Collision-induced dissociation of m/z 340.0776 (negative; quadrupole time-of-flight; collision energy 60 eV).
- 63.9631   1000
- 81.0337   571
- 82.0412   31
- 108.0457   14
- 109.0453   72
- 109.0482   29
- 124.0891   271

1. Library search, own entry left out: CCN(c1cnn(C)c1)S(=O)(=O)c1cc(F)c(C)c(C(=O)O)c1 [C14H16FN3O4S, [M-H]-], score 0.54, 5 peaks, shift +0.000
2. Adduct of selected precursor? [M-H]-
3. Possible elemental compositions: C14H16FN3O4S (+0.9 ppm), C10H20F4NO3PS (+3.3 ppm), C20H11F4N (+6.2 ppm); 84 CHNOPSFCl formulas within 10 ppm
4. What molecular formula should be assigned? C14H16FN3O4S
5. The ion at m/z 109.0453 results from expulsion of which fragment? C7H9N3O4S
6. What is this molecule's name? 3-fluoro-4-methyl-5-[(1-propyl-1H-pyrazol-4-yl)sulfamoyl]benzoic acid
7. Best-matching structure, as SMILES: CCCn1cc(NS(=O)(=O)c2cc(C(=O)O)cc(F)c2C)cn1
